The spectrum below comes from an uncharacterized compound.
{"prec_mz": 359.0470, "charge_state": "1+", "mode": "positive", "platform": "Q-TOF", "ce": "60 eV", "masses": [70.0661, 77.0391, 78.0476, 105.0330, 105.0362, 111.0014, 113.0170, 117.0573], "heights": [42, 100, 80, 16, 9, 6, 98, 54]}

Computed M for [M+H]+: 359.0470 - 1.0073 = 358.0397
Accurate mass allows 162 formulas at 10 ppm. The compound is C14H15ClN2O5S (+2.0 ppm, 8 rings plus double bonds).
Fragment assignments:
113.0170 C4H5N2S+, loss of C10H11ClO5
105.0330 C7H5O+, loss of C7H11ClN2O4S; benzoyl
77.0391 C6H5+, loss of C8H11ClN2O5S; phenyl
70.0661 C4H8N+, loss of C10H8ClNO5S
These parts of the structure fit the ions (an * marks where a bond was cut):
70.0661 *CN(*)C1CC1
Identified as Cc1c(C(=O)O)cc(Cl)cc1S(=O)(=O)N1CC(=O)N(C2CC2)C1 (molecular formula C14H15ClN2O5S).
